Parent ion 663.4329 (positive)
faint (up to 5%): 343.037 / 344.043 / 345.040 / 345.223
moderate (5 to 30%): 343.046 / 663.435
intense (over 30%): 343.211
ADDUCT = [2M+Na]+
FORMULA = C17H28N4O2
FRAGMENTS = 343.211 C17H28N4NaO2+
INSTRUMENT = Bruker timsTOF Pro 2
COLLISION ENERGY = 20 eV
CCS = 262.1
